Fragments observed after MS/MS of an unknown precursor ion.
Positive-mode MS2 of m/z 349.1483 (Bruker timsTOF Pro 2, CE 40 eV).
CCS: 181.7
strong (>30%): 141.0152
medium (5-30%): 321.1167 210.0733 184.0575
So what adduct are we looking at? [M+H]+
State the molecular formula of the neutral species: C17H18F2N4O2
RDBE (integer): 10
Translate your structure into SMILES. CCOc1cc(N2CCN(C(=O)c3c(F)cccc3F)CC2)ncn1
